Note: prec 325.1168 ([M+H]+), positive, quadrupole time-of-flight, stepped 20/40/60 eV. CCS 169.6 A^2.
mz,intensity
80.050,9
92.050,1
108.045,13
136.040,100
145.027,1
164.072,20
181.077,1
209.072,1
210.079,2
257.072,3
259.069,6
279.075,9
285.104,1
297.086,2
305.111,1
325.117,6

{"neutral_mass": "324.1086", "candidate_formulas": "C11H18F6N2S (+0.1 ppm), C16H15F3N2O2 (+3.0 ppm), C18H22ClFS (-6.0 ppm), C16H21ClN2OS (+9.9 ppm); 62 CHNOPSFCl formulas within 10 ppm", "formula": "C16H15F3N2O2", "smiles": "CCOc1nc(C)ccc1C(=O)Nc1ccccc1C(F)(F)F"}
